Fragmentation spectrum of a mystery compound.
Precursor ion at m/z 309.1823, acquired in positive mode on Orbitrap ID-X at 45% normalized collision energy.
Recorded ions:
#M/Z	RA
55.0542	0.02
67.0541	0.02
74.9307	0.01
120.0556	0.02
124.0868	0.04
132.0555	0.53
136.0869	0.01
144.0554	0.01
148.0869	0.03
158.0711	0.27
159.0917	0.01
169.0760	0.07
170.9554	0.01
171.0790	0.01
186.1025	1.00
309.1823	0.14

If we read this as [M+H]+, the neutral should be 309.1823 - 1.0073 = 308.1750 Da.
How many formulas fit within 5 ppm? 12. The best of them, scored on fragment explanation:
C17H20N6 +0.3 ppm, 99%
C9H21F5N6 +0.8 ppm, 49%
C9H24N8O2S +2.4 ppm, 4%
C14H21FN6O -3.5 ppm, 95%
C16H24F4O -4.2 ppm, 64%
best_formula=C17H20N6 ppm_error=+0.3 rdbe=11
Major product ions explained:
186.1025 C11H12N3+, loss of C6H9N3
169.0760 C11H9N2+, loss of C6H12N4
158.0711 C9H8N3+, loss of C8H13N3
132.0555 C7H6N3+, loss of C10H15N3
124.0868 C6H10N3+, loss of C11H11N3
Fragment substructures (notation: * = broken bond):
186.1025 *C1CCCN(c2ncccc2C#N)C1
124.0868 *N(C)c1ncc(C)cn1
Identity: 2-{3-[methyl(5-methylpyrimidin-2-yl)amino]piperidin-1-yl}pyridine-3-carbonitrile, C17H20N6, structure Cc1cnc(N(C)C2CCCN(c3ncccc3C#N)C2)nc1.
